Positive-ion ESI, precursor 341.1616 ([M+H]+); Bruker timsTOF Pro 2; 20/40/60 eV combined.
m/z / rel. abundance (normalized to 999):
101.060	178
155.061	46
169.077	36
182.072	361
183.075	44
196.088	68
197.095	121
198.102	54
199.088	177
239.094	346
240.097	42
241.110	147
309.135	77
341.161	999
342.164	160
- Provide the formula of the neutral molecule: C18H20N4O3
- Resolved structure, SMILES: COC1(c2nnc(-c3cnn(-c4cccc(C)c4)c3C)o2)CCOC1
